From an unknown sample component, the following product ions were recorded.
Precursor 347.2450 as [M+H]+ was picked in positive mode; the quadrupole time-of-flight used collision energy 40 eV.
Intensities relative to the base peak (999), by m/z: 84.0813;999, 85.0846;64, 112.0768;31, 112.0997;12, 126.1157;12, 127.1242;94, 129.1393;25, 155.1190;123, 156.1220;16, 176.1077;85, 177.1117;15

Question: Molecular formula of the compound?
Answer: C19H30N4O2
Question: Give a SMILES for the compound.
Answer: CC(C)C(=O)Nc1cccc(CNC(=O)N2CCCC(N(C)C)C2)c1
